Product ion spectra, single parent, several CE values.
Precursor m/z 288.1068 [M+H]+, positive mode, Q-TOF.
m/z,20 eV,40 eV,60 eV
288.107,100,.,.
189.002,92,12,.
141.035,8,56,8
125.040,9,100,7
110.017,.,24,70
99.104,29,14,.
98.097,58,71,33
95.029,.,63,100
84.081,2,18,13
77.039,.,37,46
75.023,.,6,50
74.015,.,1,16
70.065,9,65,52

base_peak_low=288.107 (C13H19FNO3S+); base_peak_high=95.029 (C6H4F+)
{"fragments": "189.002 C7H6FO3S+, 125.040 C7H6FO+, 110.017 C6H3FO+, 99.104 C6H13N+, 98.097 C6H12N+, 95.029 C6H4F+, 84.081 C5H10N+, 77.039 C6H5+", "formula": "C13H18FNO3S", "smiles": "COc1cc(S(=O)(=O)N2CCCCCC2)ccc1F", "name": "1-(4-fluoro-3-methoxybenzenesulfonyl)azepane"}
